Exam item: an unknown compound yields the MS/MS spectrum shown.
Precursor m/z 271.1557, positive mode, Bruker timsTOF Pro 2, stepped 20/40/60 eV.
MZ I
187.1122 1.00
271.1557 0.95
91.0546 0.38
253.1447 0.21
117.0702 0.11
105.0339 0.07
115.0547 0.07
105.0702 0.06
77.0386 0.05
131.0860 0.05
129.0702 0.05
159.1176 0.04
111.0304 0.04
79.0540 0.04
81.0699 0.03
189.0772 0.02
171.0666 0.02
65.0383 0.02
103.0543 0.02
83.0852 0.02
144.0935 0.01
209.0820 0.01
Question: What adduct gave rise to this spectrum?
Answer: [M+H]+
Question: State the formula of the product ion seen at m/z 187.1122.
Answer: C13H15O+
Question: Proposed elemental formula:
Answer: C15H18N4O
Question: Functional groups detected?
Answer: amide, benzene ring
Question: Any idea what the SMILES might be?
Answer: O=C(Nc1nnc[nH]1)c1ccc(C2CCCCC2)cc1
Question: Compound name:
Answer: 4-cyclohexyl-N-(4H-1,2,4-triazol-3-yl)benzamide
